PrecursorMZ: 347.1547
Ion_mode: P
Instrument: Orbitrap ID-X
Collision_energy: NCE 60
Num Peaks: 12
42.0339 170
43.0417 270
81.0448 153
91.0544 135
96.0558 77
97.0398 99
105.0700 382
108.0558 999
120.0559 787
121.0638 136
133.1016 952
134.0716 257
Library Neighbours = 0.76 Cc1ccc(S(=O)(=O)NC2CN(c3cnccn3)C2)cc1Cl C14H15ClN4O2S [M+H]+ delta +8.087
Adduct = [M+H]+
Formula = C17H22N4O2S
Fragments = 133.1016 C10H13+, 120.0559 C6H6N3+, 108.0558 C5H6N3+
Groups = sulfonamide, benzene ring
Smiles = c1(C)c(C)cc(C)c(C)c1S(=O)(=O)NC1CN(c2cnccn2)C1
